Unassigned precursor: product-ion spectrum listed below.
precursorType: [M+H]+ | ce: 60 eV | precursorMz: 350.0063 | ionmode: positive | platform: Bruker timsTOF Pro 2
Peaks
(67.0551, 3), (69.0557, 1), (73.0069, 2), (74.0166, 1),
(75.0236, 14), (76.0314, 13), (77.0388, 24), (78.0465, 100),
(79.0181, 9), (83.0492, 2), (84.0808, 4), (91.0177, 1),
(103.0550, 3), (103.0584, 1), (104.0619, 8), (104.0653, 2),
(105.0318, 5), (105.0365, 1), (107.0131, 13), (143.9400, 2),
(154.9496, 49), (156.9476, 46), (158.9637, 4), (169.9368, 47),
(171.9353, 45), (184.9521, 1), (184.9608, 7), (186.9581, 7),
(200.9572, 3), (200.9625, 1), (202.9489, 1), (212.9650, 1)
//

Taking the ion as [M+H]+, the neutral mass is 350.0063 - 1.0073 = 348.9990 Da.
Allowing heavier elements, C12H16BrNO4S fits at +2.0 ppm (RDBE 5).
What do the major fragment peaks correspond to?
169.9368 C6H3BrO+, loss of C6H14NO3S
154.9496 C6H4Br+, loss of C6H13NO4S
78.0465 C6H6+, loss of C6H11BrNO4S
77.0388 C6H5+, loss of C6H12BrNO4S; phenyl
75.0236 C6H3+, loss of C6H14BrNO4S
Which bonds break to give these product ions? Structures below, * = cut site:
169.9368 *Oc1ccc(*)cc1Br
154.9496 *c1ccc(*)c(Br)c1
The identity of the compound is COc1ccc(S(=O)(=O)NCC2CCCO2)cc1Br, formula C12H16BrNO4S.
